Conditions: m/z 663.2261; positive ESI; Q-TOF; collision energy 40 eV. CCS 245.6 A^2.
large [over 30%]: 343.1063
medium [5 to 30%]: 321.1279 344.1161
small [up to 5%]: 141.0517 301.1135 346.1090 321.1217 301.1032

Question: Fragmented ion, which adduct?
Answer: [2M+Na]+
Question: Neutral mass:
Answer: 320.1172
Question: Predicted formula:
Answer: C16H17FN2O4
Question: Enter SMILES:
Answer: O=C1CCc2cc(NC(=O)C3CCC(C(=O)O)C3)c(F)cc2N1
